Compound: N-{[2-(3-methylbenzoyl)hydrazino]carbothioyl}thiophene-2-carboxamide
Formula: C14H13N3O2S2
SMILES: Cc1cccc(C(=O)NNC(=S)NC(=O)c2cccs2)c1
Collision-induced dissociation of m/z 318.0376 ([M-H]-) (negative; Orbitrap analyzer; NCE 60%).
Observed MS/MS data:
41.998 (3, CNO-), 57.975 (14, CNS-), 82.996 (17, C4H3S-), 107.991 (3, C5H2NS-), 131.061 (2, C8H7N2-), 150.997 (100), 159.056 (17)
